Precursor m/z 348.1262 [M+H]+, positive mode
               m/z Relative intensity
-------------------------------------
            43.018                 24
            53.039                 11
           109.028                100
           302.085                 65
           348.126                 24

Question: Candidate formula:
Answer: C18H21NO4S
Question: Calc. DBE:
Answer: 9
Question: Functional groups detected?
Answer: ester; amide; furan; thiophene
Question: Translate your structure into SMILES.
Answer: CCOC(=O)c1c(NC(=O)c2ccoc2C)sc2c1CCCCC2
Question: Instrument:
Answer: Orbitrap ID-X, MSn scans merged into one pseudo-MS2
Question: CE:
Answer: stepped or merged NCE 20/30/40/60
